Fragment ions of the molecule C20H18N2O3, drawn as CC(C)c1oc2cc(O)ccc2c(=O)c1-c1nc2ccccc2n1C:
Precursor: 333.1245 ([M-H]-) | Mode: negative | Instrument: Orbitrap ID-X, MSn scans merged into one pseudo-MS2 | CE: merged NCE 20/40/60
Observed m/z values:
333.1244;100
303.0771;72
317.0930;24
91.0189;19
109.0293;9
301.0617;8
288.0539;7
41.0031;7
275.0824;6
135.0086;6
157.0407;5
259.0874;5
65.0032;4
289.0612;4
233.0718;4
